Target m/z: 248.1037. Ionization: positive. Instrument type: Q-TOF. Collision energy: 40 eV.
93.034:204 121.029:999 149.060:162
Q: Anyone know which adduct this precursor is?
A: [M+H]+
Q: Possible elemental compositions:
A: C9H14FN3O4 (-1.7 ppm), C12H13N3O3 (+3.0 ppm), C9H17ClF3NO (+5.5 ppm); 13 CHNOPSFCl formulas within 10 ppm
Q: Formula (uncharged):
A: C12H13N3O3
Q: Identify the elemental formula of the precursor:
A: C12H14N3O3+
Q: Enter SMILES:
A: CCOc1ccc(C(=O)Nc2nonc2C)cc1
